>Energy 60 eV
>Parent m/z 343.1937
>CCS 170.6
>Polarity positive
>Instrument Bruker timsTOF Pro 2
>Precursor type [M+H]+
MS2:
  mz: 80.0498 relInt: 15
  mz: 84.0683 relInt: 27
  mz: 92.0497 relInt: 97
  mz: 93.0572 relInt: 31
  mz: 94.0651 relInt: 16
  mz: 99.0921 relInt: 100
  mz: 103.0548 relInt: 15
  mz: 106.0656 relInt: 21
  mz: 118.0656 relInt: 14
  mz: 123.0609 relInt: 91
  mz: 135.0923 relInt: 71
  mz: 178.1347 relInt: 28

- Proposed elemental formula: C19H23FN4O
- Substructures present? tertiary amine; urea; benzene ring; pyridine; piperazine; aryl fluoride
- Please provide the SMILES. Cc1cc(CNC(=O)N2CCN(Cc3ccccn3)CC2)ccc1F
- What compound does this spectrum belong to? N-[(4-fluoro-3-methylphenyl)methyl]-4-[(pyridin-2-yl)methyl]piperazine-1-carboxamide
